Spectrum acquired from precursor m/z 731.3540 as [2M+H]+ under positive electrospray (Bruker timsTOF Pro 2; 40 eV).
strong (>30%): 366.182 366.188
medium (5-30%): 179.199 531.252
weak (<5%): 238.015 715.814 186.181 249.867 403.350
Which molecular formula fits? C21H23N3O3. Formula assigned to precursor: C42H47N6O6+. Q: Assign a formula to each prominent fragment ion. 366.182 C21H24N3O3+. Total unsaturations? 12.
